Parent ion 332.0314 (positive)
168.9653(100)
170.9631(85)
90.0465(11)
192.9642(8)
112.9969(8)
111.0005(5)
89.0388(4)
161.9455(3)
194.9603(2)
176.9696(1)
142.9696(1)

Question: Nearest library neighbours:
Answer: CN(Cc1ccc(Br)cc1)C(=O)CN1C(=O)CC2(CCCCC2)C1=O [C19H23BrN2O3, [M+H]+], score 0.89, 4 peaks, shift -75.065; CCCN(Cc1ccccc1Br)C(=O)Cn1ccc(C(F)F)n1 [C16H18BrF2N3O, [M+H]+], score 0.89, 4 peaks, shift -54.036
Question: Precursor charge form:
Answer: [M+H]+
Question: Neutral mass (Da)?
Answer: 331.0242
Question: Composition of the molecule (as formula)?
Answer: C13H18BrNO2S
Question: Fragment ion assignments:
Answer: 168.9653 C7H6Br+; 90.0465 C7H6+; 89.0388 C7H5+
Question: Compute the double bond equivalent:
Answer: 5
Question: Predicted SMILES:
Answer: S(=O)(CC(=O)NCC(C)C)Cc1ccc(Br)cc1
Question: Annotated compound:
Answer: 2-[(4-bromophenyl)methanesulfinyl]-N-(2-methylpropyl)acetamide
Question: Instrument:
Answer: Bruker timsTOF Pro 2
Question: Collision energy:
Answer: 40 eV
Question: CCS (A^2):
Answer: 164.6
